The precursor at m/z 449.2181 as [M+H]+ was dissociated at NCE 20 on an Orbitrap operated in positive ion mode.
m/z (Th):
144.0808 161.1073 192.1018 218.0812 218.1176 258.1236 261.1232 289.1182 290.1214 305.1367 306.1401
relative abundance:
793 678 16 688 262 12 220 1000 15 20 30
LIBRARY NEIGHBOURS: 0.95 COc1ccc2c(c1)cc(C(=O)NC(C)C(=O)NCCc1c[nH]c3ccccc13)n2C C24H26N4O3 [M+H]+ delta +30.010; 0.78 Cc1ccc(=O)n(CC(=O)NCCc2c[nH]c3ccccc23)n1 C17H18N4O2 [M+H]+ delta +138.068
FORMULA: C25H28N4O4
FRAGMENTS: 289.1182 C15H17N2O4+, 261.1232 C14H17N2O3+, 218.0812 C12H12NO3+, 161.1073 C10H13N2+, 144.0808 C10H10N+
CLASS: Carboxylic acids and derivatives
SMILES: COc1ccc(OC)c2c1cc(C(=O)NC(C)C(=O)NCCc1c[nH]c3ccccc13)n2C
